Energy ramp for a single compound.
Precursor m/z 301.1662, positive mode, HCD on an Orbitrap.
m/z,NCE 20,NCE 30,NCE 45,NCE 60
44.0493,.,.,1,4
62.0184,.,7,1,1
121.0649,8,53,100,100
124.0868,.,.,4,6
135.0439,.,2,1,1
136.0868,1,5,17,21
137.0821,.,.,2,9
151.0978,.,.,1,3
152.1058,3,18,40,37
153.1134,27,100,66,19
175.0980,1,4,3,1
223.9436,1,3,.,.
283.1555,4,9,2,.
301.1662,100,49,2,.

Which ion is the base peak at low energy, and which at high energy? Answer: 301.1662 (C16H21N4O2+) and 121.0649 (C8H9O+), respectively.
1. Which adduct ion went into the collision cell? [M+H]+
2. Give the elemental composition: C16H20N4O2
3. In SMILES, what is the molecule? COc1ccc(CC(=O)NCc2ccnc(N(C)C)n2)cc1
